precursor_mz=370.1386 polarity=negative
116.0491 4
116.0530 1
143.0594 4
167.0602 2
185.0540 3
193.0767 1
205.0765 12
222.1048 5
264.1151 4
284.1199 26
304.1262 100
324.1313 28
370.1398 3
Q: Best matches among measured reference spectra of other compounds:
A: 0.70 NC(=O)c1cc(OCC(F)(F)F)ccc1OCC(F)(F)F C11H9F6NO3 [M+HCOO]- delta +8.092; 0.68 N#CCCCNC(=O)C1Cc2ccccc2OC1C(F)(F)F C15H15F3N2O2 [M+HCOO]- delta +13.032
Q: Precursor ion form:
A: [M+HCOO]-
Q: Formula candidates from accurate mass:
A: C16H18F3N3O (+0.6 ppm), C13H28ClN3S2 (-2.8 ppm), C9H15F4N9 (+5.4 ppm), C18H19N3O3 (-6.9 ppm), C14H20FN5OS (+9.7 ppm); 40 CHNOPSFCl formulas within 10 ppm
Q: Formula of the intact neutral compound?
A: C16H18F3N3O
Q: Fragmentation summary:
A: 324.1313 C16H17F3N3O-; 304.1262 C16H16F2N3O-; 284.1199 C16H15FN3O-; 116.0491 C8H6N-
Q: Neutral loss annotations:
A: CH2O2 (formic acid from the adduct) to 324.1313
Q: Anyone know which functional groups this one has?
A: amide, tertiary amine, nitrile, benzene ring, piperidine, trifluoromethyl
Q: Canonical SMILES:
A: CC(=O)NC1CCC(C(F)(F)F)N(Cc2cccc(C#N)c2)C1
Q: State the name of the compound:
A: N-{1-[(3-cyanophenyl)methyl]-6-(trifluoromethyl)piperidin-3-yl}acetamide
Q: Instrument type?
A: Bruker timsTOF Pro 2
Q: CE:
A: 20/40/60 eV combined
Q: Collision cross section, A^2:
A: 189.0
